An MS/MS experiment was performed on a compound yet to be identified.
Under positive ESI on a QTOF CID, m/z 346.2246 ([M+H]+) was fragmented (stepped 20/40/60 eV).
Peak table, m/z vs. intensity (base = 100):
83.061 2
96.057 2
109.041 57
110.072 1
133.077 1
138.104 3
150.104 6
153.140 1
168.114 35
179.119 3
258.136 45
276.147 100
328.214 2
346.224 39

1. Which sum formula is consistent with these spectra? C18H27N5O2
2. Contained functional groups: amide, pyrazole
3. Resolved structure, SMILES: CCC(CC)n1nc(C)cc1C(=O)Nc1cc(C2CCOCC2)[nH]n1
4. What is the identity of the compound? 3-methyl-N-[5-(oxan-4-yl)-1H-pyrazol-3-yl]-1-(pentan-3-yl)-1H-pyrazole-5-carboxamide
